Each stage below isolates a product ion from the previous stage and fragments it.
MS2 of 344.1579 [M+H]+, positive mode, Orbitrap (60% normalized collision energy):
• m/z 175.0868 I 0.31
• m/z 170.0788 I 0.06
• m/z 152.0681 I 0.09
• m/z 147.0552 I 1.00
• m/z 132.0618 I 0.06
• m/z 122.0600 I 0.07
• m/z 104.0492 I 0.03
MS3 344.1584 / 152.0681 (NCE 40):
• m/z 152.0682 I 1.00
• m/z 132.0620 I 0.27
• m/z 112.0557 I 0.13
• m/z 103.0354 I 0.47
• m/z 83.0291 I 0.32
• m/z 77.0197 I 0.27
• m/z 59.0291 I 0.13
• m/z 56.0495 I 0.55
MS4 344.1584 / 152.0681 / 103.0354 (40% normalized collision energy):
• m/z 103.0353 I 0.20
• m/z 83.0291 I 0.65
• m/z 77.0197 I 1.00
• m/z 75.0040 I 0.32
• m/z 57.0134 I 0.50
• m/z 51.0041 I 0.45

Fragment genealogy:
C16H21F3N3O2+, minus C10H12N2O2 gives C6H9F3N+, minus CH4FN gives C5H5F2+
Q: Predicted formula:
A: C16H20F3N3O2
Q: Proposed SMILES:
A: O=C(Nc1ccc(C2CCC2)cn1)N1CCC(O)(C(F)(F)F)CC1
